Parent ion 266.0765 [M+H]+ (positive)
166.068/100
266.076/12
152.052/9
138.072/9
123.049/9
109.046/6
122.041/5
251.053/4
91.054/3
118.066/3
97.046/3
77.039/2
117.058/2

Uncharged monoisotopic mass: 265.0685. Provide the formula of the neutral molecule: C12H12FN3OS. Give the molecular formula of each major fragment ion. 152.052 C8H7FNO+, 138.072 C8H9FN+, 123.049 C7H6FN+. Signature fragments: 109.046 = fluorobenzyl. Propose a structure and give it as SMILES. CN(C)c1ccc(C(=O)Nc2nccs2)cc1F. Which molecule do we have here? 4-(dimethylamino)-3-fluoro-N-(1,3-thiazol-2-yl)benzamide. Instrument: Bruker timsTOF Pro 2. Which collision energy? 20/40/60 eV combined. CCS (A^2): 158.2.
